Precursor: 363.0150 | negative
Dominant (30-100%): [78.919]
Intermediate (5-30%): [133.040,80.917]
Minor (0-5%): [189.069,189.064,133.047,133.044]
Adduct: [M-H]-
Formula: C16H14BrFN2O2
Diagnostic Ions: 78.919 = bromide
Smiles: CCC(=O)Nc1cccc(NC(=O)c2ccc(F)cc2Br)c1
Instrument: Bruker timsTOF Pro 2
Collision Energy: 60 eV
Ccs: 178.2
